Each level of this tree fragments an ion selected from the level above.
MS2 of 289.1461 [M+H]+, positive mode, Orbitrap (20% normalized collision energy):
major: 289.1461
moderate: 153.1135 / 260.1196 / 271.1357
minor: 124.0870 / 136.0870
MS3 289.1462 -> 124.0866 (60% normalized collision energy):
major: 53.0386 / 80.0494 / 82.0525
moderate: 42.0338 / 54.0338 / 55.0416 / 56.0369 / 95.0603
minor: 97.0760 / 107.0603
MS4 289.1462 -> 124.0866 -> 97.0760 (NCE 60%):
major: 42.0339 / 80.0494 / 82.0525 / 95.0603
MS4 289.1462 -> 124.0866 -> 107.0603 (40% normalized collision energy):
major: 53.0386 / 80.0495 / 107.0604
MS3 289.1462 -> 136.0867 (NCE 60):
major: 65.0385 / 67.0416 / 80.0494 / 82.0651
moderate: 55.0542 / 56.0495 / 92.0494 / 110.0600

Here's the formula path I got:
C15H18FN4O+ -(C9H8FNO)-> C6H10N3+ -(CHN)-> C5H9N2+
C15H18FN4O+ -(C9H8FNO)-> C6H10N3+ -(H3N)-> C6H7N2+
C15H18FN4O+ -(C8H8FNO)-> C7H10N3+
Formula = C15H17FN4O
Smiles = O=C(Cc1cccc(F)c1)Nc1cn[nH]c1C1CCNC1
